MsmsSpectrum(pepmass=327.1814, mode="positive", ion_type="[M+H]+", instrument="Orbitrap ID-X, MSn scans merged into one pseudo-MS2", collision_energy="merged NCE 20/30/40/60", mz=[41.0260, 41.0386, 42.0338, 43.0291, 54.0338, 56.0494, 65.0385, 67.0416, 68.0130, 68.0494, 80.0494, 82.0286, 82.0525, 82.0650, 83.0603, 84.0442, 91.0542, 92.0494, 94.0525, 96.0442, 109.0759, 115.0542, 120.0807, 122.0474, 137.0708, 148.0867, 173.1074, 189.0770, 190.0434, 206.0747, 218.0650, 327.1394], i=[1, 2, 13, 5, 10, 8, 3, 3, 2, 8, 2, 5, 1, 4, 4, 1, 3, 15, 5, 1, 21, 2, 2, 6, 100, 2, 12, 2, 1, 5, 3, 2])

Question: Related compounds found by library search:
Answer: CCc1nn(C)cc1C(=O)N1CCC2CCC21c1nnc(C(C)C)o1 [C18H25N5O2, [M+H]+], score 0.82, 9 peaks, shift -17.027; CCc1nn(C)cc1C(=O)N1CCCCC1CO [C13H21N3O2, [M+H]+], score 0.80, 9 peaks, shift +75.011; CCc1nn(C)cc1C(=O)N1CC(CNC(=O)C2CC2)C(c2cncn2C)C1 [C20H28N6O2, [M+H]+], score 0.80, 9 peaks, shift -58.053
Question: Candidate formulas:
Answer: C18H22N4O2 (-0.5 ppm), C18H30OS2 (+1.0 ppm), C10H26N6O4S (+1.5 ppm); 17 CHNOPSFCl formulas within 5 ppm
Question: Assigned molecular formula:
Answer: C18H22N4O2
Question: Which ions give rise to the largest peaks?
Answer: 173.1074 C11H13N2+; 137.0708 C7H9N2O+; 109.0759 C6H9N2+; 92.0494 C6H6N+; 68.0494 C4H6N+; 56.0494 C3H6N+; 54.0338 C3H4N+; 42.0338 C2H4N+
Question: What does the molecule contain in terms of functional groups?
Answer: amide, lactam, benzene ring, pyrazole
Question: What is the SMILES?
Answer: CCc1nn(C)cc1C(=O)NC1CCC(=O)NC1c1ccccc1
